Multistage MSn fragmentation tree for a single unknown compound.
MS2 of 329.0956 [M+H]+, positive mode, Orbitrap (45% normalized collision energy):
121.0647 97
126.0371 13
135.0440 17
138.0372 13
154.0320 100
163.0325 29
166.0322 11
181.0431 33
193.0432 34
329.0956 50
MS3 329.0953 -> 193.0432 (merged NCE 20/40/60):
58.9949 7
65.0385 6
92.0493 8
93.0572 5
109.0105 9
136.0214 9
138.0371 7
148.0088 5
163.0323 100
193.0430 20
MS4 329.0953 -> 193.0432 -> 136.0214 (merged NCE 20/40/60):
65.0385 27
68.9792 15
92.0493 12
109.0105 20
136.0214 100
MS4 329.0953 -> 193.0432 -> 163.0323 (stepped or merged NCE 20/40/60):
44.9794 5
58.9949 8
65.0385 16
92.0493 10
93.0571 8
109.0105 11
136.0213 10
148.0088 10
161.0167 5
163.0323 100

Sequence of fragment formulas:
C17H17N2O3S+ -(C8H8O2)-> C9H9N2OS+ -(C2H3NO)-> C7H6NS+
C17H17N2O3S+ -(C8H8O2)-> C9H9N2OS+ -(CH2O)-> C8H7N2S+
FORMULA: C17H16N2O3S
SMILES: COc1cccc(C(=O)Cn2cnc3sc(C)c(C)c3c2=O)c1
